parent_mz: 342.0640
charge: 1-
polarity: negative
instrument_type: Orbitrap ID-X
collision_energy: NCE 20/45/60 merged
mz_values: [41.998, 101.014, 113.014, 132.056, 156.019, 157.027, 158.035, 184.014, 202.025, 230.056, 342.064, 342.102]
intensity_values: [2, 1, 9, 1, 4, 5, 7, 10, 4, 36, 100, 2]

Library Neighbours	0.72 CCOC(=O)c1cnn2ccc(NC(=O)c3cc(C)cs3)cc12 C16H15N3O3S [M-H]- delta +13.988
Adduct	[M-H]-
Candidate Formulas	C8H15F5N3O4P (-2.2 ppm), C16H11F2N5S (+2.8 ppm), C17H14ClN3O3 (-3.2 ppm), C11H19Cl2N3O5 (+3.2 ppm), C8H15F2N7O2S2 (+4.7 ppm); 45 CHNOPSFCl formulas within 5 ppm
Formula	C17H14ClN3O3
Rdbe	12
Smiles	CCOC(=O)c1cnn2ccc(NC(=O)c3ccccc3Cl)cc12
